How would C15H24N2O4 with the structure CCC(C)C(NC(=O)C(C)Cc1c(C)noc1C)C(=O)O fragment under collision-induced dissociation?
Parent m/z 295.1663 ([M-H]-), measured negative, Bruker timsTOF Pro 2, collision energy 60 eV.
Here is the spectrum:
65.9986 0.311; 72.0464 0.779; 95.0503 0.190; 97.0662 1.000; 121.0540 0.269; 130.0895 0.377; 140.1053 0.302; 142.1262 0.460
